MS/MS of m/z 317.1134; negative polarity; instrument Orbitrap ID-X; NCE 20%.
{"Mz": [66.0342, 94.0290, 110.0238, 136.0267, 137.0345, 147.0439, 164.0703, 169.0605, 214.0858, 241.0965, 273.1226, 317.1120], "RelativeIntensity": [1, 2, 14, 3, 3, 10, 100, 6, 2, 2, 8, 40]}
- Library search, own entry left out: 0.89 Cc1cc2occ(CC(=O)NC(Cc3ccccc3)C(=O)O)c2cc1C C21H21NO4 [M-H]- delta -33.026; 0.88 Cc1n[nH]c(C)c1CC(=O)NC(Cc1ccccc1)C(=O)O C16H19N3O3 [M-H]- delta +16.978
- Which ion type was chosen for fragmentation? [M-H]-
- Calculate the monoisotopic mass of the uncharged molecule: 318.1216
- Candidate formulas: C14H20F2N2O2S (-2.1 ppm), C7H17F3N8OS (+2.7 ppm), C16H18N2O5 (-2.8 ppm), C12H14F4N6 (-2.9 ppm), C15H24FO2PS (-3.7 ppm); 25 CHNOPSFCl formulas within 5 ppm
- Assigned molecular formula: C16H18N2O5
- Top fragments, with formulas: 273.1226 C15H17N2O3-; 169.0605 C7H9N2O3-; 164.0703 C9H10NO2-; 147.0439 C9H7O2-; 110.0238 C5H4NO2-
- Which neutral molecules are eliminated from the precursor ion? CO2 (carbon dioxide) to 273.1226
- Annotation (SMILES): COc1cc(CCC(=O)NC(Cc2ccccc2)C(=O)O)on1
